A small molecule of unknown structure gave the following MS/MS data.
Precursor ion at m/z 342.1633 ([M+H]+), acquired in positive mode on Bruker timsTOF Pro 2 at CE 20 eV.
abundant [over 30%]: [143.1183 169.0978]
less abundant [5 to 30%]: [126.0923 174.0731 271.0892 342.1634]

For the [M+H]+ case the neutral comes to 342.1633 - 1.0073 = 341.1560 Da.
Accurate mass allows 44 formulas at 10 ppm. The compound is C16H21F2N3O3 (+2.7 ppm, 7 rings plus double bonds).
Given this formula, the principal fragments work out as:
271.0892 C12H13F2N2O3+, loss of pyrrolidine (C4H9N)
174.0731 C8H10F2NO+, loss of C8H12N2O2
143.1183 C7H15N2O+, loss of C9H7F2NO2
126.0923 C7H12NO+, loss of C9H10F2N2O2
Bond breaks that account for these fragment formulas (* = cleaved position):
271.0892 *C(=O)CCNC(=O)NCCOc1ccc(F)cc1F
174.0731 *NCCOc1ccc(F)cc1F
143.1183 *NCCC(=O)N1CCCC1
126.0923 *CCC(=O)N1CCCC1
The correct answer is 1-[2-(2,4-difluorophenoxy)ethyl]-3-[3-oxo-3-(pyrrolidin-1-yl)propyl]urea, C16H21F2N3O3, SMILES O=C(NCCOc1ccc(F)cc1F)NCCC(=O)N1CCCC1.
